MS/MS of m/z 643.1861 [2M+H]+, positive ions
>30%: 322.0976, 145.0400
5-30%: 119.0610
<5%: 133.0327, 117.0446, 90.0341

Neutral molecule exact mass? 321.0896
Identify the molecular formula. C13H15N5O3S
Predicted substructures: amide, sulfone, benzene ring
Putative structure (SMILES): CC1(NC(=O)c2cccc(-n3cnnn3)c2)CCS(=O)(=O)C1
Instrument: Bruker timsTOF Pro 2
CE: 20/40/60 eV combined
CCS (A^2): 237.9
